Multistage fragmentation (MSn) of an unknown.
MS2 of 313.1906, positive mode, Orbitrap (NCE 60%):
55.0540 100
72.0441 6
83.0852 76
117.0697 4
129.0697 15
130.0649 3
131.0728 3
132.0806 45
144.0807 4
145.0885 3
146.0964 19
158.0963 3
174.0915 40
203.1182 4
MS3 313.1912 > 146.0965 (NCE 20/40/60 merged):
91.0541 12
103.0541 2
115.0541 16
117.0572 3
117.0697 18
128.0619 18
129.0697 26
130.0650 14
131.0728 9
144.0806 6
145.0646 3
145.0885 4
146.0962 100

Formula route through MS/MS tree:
C19H25N2O2+ -(C9H13NO2)-> C10H12N+
adduct: [M+H]+
formula: C19H24N2O2
smiles: O=C(C1CCCCC1)N1CC(=O)N2CCc3ccccc3C2C1
name: Praziquantel
